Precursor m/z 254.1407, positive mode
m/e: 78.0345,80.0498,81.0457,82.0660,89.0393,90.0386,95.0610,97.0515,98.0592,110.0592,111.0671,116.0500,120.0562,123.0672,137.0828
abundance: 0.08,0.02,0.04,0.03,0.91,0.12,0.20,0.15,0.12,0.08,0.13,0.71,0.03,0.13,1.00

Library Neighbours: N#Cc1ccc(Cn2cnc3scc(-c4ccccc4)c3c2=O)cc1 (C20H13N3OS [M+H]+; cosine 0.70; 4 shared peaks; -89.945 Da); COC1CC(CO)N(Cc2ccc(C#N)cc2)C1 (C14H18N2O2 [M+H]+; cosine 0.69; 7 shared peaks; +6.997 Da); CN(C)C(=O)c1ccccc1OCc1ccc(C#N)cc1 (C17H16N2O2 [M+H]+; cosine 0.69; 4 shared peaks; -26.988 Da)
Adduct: [M+H]+
Candidate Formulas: C11H16FN5O (-1.8 ppm), C14H15N5 (+2.7 ppm), C10H23NO4S (-5.4 ppm), C11H21F2NOS (+8.8 ppm), C10H21ClFN3O (-9.1 ppm); 11 CHNOPSFCl formulas within 10 ppm
Formula: C14H15N5
Precursor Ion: C14H16N5+
Smiles: N(Cc1cccc(C#N)c1)c1nnc2n1CCCC2
Name: 3-[({5H,6H,7H,8H-[1,2,4]triazolo[4,3-a]pyridin-3-yl}amino)methyl]benzonitrile
Instrument: Bruker timsTOF Pro 2
Collision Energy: 60 eV
Ccs: 166.6
